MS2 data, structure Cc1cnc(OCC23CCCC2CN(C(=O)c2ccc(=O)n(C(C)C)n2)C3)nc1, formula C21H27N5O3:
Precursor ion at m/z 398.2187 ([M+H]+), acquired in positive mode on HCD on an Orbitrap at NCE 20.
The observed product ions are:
288.171  100
111.055  37
398.219  17
121.064  14
246.124  13
183.076  11
107.085  10
182.092  7
151.075  7
288.134  3
288.209  3
